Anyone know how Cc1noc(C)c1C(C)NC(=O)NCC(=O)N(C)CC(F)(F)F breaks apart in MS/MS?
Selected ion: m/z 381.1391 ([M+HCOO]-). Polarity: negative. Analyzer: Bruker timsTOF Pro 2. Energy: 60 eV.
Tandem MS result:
- 81.047:14
- 99.020:100
- 114.023:19
- 129.047:28
- 129.050:9
